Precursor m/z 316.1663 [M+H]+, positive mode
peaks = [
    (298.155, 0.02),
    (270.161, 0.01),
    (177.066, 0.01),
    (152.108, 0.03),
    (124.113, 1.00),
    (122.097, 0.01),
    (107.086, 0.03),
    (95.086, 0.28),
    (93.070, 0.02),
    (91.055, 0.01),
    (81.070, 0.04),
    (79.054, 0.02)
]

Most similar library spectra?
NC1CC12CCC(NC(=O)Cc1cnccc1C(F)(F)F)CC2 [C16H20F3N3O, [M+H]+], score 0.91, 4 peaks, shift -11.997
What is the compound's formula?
C17H21N3O3
Best-matching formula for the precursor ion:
C17H22N3O3+
Name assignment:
(3aS,7aR)-N-(3-oxo-3,4-dihydro-2H-1,4-benzoxazin-7-yl)-octahydro-1H-isoindole-3a-carboxamide
In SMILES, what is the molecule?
O=C1COc2cc(NC(=O)C34CCCCC3CNC4)ccc2N1
MS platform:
Bruker timsTOF Pro 2
Energy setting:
40 eV
Collision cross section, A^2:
184.1
